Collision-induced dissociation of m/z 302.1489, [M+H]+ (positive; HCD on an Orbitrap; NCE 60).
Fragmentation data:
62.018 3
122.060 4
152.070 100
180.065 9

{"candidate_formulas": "C10H20N7O2P (0.0 ppm), C11H20ClN7O (-0.5 ppm), C9H16FN9O2 (+1.7 ppm), C16H19N3O3 (-3.4 ppm); 15 CHNOPSFCl formulas within 5 ppm", "formula": "C16H19N3O3", "precursor_ion": "C16H20N3O3+", "fragments": "180.065 C9H10NO3+, 152.070 C8H10NO2+, 122.060 C7H8NO+", "smiles": "COc1cn(CC(=O)NCCc2ccccn2)c(C)cc1=O", "name": "2-(5-methoxy-2-methyl-4-oxopyridin-1(4H)-yl)-N-(2-(pyridin-2-yl)ethyl)acetamide"}
